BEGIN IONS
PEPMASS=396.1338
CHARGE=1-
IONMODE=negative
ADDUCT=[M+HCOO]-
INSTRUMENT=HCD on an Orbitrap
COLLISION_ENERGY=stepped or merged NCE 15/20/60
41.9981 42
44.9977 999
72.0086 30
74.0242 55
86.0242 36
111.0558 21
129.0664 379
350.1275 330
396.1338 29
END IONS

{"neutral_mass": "351.1350", "formula": "C17H22ClN3O3", "precursor_ion": "C18H23ClN3O5-", "diagnostic_ions": "41.9981 = cyanate", "groups": "amide; urea; benzene ring; morpholine; aryl chloride", "smiles": "NC(=O)C1CN(C(=O)NCC2(c3ccc(Cl)cc3)CCC2)CCO1"}
